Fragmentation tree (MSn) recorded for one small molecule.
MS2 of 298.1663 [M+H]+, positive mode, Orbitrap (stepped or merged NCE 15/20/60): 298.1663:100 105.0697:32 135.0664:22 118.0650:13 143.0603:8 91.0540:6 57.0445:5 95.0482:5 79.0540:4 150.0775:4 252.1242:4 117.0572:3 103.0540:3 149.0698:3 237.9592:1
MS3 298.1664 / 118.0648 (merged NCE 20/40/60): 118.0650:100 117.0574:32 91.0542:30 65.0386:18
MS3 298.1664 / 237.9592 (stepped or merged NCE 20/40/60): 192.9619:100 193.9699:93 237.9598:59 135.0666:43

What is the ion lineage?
C16H20N5O+, minus C8H12N4O gives C8H8N+
So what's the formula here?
C16H19N5O
2D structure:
CCOCc1ccccc1CNc1ccc2nc(C)nn2n1
Identify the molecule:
N-{[2-(ethoxymethyl)phenyl]methyl}-2-methyl-[1,2,4]triazolo[1,5-b]pyridazin-6-amine
